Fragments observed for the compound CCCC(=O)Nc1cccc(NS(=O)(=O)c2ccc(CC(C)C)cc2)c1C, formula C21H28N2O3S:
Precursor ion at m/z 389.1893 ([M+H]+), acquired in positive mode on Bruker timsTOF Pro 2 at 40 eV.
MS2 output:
peakList = [
    (192.127, 3),
    (191.119, 9, "C11H15N2O+"),
    (177.102, 4, "C10H13N2O+"),
    (137.072, 4),
    (122.085, 48, "C7H10N2+"),
    (121.077, 100, "C7H9N2+"),
    (106.066, 3, "C7H8N+"),
    (97.086, 4),
    (94.067, 3)
]
CCS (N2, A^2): 207.6
